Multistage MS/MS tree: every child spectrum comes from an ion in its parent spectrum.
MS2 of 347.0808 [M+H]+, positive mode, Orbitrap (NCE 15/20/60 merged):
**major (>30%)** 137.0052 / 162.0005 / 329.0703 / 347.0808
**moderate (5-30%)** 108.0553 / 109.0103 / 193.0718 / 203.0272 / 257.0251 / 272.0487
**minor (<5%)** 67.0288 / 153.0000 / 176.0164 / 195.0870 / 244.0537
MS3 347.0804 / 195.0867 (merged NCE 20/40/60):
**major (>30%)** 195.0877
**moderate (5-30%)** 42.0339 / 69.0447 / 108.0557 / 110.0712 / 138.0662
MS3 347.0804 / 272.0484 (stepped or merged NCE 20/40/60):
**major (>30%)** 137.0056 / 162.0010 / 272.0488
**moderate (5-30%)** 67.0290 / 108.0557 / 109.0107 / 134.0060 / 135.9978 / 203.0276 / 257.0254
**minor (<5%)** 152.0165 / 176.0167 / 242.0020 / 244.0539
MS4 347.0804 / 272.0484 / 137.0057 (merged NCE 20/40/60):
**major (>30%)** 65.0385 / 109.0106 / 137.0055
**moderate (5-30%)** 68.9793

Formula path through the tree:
C15H15N4O4S+, minus C7H4O2S gives C8H11N4O2+
C15H15N4O4S+, minus C2H5NO2 gives C13H10N3O2S+, minus C6H5N3O gives C7H5OS+
Predicted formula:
C15H14N4O4S
Top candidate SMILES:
O=c1n(C)c(=O)c2nc(Sc3ccccc3C(=O)O)n(C)c2n1C
